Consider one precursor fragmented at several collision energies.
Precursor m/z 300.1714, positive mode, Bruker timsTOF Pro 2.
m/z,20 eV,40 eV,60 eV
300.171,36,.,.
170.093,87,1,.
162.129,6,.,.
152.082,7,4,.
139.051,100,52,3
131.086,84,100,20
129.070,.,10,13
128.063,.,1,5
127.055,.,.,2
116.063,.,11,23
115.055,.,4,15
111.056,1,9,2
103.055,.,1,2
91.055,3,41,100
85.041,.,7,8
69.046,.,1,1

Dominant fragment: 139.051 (C6H7N2O2+) at low energy, 91.055 (C7H7+) at high energy.
ADDUCT: [M+H]+
FORMULA: C17H21N3O2
SMILES: Cc1nnc(CCC(=O)N(C)C2CCc3ccccc3C2)o1
NAME: N-methyl-3-(5-methyl-1,3,4-oxadiazol-2-yl)-N-(1,2,3,4-tetrahydronaphthalen-2-yl)propanamide
